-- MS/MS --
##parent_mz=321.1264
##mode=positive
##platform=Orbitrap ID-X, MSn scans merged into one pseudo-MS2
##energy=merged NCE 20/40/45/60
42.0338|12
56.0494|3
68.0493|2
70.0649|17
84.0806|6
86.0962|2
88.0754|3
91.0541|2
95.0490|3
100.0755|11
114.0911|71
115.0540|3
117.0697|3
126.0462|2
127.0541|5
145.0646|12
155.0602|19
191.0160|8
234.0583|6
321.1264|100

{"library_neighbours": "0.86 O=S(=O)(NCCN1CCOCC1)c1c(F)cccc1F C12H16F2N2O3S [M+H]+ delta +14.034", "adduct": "[M+H]+", "formula": "C16H20N2O3S", "precursor_ion": "C16H21N2O3S+", "rdbe": "8", "smiles": "O=S(=O)(NCCN1CCOCC1)c1ccc2ccccc2c1"}
